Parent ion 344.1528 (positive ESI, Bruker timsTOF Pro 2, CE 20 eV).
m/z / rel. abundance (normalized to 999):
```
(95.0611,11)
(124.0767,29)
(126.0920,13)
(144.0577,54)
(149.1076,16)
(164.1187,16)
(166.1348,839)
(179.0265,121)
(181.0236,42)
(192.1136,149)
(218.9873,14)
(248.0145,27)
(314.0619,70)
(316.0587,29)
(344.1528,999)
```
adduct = [M+H]+
formula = C19H22ClN3O
smiles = Cn1cc(CC2CCN(C(=O)C3CC3c3cccc(Cl)c3)C2)cn1
